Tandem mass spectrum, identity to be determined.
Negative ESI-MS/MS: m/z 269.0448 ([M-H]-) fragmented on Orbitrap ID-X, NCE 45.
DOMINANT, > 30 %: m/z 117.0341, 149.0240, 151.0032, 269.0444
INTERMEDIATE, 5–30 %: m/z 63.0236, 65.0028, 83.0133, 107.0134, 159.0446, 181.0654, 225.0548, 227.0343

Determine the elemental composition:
C15H10O5
Class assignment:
Phenylpropanoids and polyketides > Flavonoids > Flavones
Natural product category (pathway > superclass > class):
Shikimates and Phenylpropanoids; Flavonoids; Flavones
Annotation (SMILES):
O=c1cc(-c2ccc(O)cc2)oc2cc(O)cc(O)c12
Compound:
apigenin
